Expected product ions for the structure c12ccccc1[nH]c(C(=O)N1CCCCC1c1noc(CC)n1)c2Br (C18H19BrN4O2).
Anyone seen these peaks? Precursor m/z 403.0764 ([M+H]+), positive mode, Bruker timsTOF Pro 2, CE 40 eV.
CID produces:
mz | rel_int
84.0819 | 100
109.0770 | 4
126.1031 | 5
152.0831 | 4
166.9502 | 3
182.1293 | 20
193.9605 | 18
221.9557 | 90
225.1027 | 2
Collision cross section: 183.4
